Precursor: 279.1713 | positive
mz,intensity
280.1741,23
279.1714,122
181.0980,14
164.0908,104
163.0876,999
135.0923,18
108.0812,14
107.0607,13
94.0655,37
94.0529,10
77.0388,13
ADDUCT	[M+H]+
CANDIDATE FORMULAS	C12H23FN2O4 (-0.6 ppm), C13H27O4P (-2.4 ppm), C15H22N2O3 (+3.5 ppm), C8H19FN8O2 (+9.1 ppm); 14 CHNOPSFCl formulas within 10 ppm
FORMULA	C15H22N2O3
FRAGMENTS	163.0876 C9H11N2O+
SMILES	C1(COC(=O)c2nc(C)n3c2CCCC3)CCCCO1
NAME	(oxan-2-yl)methyl 3-methyl-5H,6H,7H,8H-imidazo[1,5-a]pyridine-1-carboxylate
INSTRUMENT	Bruker timsTOF Pro 2
COLLISION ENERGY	20/40/60 eV combined
CCS	168.9
